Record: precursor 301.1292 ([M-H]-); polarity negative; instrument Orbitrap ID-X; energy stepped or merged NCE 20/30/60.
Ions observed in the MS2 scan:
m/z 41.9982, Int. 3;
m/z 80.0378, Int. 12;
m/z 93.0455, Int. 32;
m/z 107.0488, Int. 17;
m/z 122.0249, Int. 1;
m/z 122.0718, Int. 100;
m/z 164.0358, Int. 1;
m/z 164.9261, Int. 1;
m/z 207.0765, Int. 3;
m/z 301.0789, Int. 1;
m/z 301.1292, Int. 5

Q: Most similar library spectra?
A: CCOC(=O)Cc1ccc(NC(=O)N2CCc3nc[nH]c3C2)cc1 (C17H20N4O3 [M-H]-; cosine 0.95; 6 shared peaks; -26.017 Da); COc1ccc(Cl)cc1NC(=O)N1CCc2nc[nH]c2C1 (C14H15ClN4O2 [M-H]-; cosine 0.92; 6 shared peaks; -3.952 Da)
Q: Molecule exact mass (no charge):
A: 302.1379
Q: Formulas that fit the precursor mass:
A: C15H21ClF2N2 (+1.1 ppm), C8H23FN6OS2 (+2.0 ppm), C12H22ClF3N2O (-2.6 ppm), C8H23N4O6P (+3.2 ppm), C15H18N4O3 (-4.7 ppm); 20 CHNOPSFCl formulas within 5 ppm
Q: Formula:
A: C15H18N4O3
Q: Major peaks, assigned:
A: 122.0718 C6H8N3-; 107.0488 C5H5N3-; 93.0455 C5H5N2-; 80.0378 C4H4N2-
Q: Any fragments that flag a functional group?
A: 41.9982 = cyanate
Q: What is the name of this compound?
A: N-(3,4-DIMETHOXYPHENYL)-1H,4H,5H,6H,7H-IMIDAZO[4,5-C]PYRIDINE-5-CARBOXAMIDE
Q: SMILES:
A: c1nc2c([nH]1)CN(C(=O)Nc1ccc(OC)c(OC)c1)CC2
